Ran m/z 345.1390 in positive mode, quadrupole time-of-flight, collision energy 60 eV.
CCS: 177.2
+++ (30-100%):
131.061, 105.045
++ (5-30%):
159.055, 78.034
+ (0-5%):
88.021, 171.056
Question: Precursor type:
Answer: [M+H]+
Question: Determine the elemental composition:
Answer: C17H20N4O2S
Question: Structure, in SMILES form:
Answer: CN(C(=O)C1CSCN1C(=O)Cc1cn2ccccc2n1)C1CC1
